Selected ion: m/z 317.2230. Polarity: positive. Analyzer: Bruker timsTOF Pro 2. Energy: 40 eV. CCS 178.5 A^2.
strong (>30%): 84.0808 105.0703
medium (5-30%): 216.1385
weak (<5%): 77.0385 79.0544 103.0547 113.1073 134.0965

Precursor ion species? [M+H]+. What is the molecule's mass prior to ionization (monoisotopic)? 316.2151. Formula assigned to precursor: C19H29N2O2+. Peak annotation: 216.1385 C14H18NO+, 105.0703 C8H9+, 84.0808 C5H10N+. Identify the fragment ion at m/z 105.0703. C8H9+. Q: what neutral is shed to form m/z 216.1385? C5H11NO. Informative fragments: 84.0808 = tetrahydropyridinium (piperidine type). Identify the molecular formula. C19H28N2O2. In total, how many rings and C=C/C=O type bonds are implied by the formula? 7. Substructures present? amide, secondary amine, benzene ring, piperidine. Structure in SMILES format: C1CC(NC2CCOCC2)CN(C(=O)C(C)c2ccccc2)C1.
